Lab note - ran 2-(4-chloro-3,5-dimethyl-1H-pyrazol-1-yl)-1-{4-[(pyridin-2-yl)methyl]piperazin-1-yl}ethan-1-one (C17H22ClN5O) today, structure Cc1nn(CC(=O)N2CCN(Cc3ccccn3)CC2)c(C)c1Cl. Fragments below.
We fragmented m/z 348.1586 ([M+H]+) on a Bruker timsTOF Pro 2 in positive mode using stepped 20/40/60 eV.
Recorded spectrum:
92.0507/0.06; 135.0927/0.10; 143.0378/0.51; 171.0331/0.10; 178.1349/0.29; 188.1190/0.04; 214.0757/0.06; 348.1596/1.00
